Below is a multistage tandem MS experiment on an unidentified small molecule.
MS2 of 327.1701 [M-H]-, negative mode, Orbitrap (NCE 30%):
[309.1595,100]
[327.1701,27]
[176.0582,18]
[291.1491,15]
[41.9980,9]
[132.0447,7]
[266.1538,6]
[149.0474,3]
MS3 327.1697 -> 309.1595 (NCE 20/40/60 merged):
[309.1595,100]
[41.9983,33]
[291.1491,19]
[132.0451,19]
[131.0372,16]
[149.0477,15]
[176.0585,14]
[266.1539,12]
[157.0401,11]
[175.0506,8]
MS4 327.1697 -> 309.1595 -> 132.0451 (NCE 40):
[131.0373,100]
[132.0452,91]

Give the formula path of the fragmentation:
C19H23N2O3- -(H2O)-> C19H21N2O2- -(C11H15NO)-> C8H6NO-
1. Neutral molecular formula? C19H24N2O3
2. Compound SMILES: CC(CCc1ccccc1)NCC(O)c1ccc(O)c(C(N)=O)c1
3. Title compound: labetalol
